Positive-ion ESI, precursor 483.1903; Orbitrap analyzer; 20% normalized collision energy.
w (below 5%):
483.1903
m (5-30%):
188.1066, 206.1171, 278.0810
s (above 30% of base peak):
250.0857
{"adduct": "[M+H]+", "neutral_mass": "482.1842", "precursor_ion": "C29H27N2O5+", "fragments": "278.0810 C17H12NO3+, 250.0857 C16H12NO2+, 206.1171 C12H16NO2+, 188.1066 C12H14NO+", "formula": "C29H26N2O5", "rdbe": "18", "groups": "ester, lactam, imide, benzene ring", "smiles": "CC1(C)CN(c2ccccc2)C(=O)C1OC(=O)C(Cc1ccccc1)N1C(=O)c2ccccc2C1=O"}
